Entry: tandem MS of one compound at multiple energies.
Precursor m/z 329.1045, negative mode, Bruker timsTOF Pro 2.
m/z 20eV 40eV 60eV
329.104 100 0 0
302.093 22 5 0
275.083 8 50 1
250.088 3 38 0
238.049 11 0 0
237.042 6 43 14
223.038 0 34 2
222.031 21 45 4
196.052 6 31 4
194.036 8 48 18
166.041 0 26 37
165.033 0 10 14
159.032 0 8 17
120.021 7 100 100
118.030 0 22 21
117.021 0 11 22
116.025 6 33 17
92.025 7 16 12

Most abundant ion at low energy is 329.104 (C19H13N4O2-); at high energy it is 120.021 (C5H2N3O-).
adduct	[M-H]-
fragments	302.093 C18H12N3O2-; 238.049 C12H6N4O2-; 237.042 C12H5N4O2-; 223.038 C12H5N3O2-; 222.031 C12H4N3O2-; 196.052 C11H6N3O-; 194.036 C11H4N3O-; 166.041 C10H4N3-
formula	C19H14N4O2
smiles	N#Cc1cnc(Oc2cccc(C(=O)NCc3ccccc3)c2)cn1
